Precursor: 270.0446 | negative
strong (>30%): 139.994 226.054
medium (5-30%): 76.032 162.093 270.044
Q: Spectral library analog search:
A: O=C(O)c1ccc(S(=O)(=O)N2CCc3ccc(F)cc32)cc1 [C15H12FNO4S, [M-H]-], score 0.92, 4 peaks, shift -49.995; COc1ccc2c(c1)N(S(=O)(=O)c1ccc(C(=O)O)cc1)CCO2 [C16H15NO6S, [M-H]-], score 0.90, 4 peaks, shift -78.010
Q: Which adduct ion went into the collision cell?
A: [M-H]-
Q: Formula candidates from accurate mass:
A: C9H7F2N5O3 (+0.7 ppm), C11H13NO5S (+1.6 ppm), C12H14FNOS2 (+6.6 ppm), C7H4F3N9 (-8.5 ppm); 32 CHNOPSFCl formulas within 10 ppm
Q: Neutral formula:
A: C11H13NO5S
Q: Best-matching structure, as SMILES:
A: CN(C)C(=O)CS(=O)(=O)c1ccc(C(=O)O)cc1
Q: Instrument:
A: Bruker timsTOF Pro 2
Q: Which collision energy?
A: stepped 20/40/60 eV
Q: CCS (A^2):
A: 161.8
